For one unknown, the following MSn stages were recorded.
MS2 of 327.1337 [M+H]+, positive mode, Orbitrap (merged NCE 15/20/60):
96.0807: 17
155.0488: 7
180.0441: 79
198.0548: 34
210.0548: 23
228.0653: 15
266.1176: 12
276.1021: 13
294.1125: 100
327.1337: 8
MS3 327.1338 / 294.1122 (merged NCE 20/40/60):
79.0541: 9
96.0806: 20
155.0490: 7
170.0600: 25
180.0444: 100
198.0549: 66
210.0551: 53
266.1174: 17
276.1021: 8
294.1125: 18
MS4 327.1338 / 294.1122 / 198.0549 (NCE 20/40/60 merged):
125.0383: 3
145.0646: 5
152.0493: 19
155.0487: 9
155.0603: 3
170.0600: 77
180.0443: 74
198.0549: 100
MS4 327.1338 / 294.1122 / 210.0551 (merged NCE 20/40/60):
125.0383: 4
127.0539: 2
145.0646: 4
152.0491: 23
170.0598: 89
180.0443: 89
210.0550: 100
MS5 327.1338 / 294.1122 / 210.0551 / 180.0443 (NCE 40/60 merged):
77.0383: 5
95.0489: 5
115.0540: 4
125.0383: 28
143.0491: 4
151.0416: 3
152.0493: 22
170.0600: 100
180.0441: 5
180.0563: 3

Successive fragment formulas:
C18H19N2O4+, minus H3NO gives C18H16NO3+, minus C6H8O gives C12H8NO2+
C18H19N2O4+, minus H3NO gives C18H16NO3+, minus C5H8O gives C13H8NO2+, minus CH2O gives C12H6NO+
1. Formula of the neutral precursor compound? C18H18N2O4
2. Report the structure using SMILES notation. c1cc2c3c(cccc3c1)C(=O)N(CCCCCC(=O)NO)C2=O
3. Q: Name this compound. scriptaid
